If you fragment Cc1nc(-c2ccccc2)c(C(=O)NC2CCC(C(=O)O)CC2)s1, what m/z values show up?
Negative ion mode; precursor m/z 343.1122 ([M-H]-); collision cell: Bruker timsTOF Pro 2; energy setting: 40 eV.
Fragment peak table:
> 30 %: m/z 133.0125
5–30 %: m/z 124.0767 [C7H10NO-]	168.0649
≤ 5 %: m/z 124.0810	174.0365
